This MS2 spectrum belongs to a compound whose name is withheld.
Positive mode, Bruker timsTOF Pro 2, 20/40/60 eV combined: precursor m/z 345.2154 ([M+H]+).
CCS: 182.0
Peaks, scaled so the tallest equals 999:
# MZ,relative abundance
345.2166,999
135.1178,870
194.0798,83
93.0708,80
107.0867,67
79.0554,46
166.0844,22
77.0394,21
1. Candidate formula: C18H27F3N2O
2. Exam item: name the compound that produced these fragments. N-(adamantan-1-yl)-1-(2,2,2-trifluoroethyl)piperidine-4-carboxamide
3. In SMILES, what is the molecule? O=C(NC12CC3CC(CC(C3)C1)C2)C1CCN(CC(F)(F)F)CC1
